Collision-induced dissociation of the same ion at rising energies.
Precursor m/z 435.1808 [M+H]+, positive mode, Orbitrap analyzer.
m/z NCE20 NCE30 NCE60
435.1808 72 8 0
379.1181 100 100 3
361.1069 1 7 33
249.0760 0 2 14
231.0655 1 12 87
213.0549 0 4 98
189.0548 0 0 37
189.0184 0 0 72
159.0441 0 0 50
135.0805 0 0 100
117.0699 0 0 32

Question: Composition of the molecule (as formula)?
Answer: C26H26O6
Question: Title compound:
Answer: 3-(2-Methoxy-4-hydroxyphenyl)-5-hydroxy-8,8-dimethyl-10-prenyl-4H,8H-benzo[1,2-b:5,4-b']dipyran-4-one
Question: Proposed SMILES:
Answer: COc1cc(O)ccc1-c1coc2c(CC=C(C)C)c3c(c(O)c2c1=O)C=CC(C)(C)O3
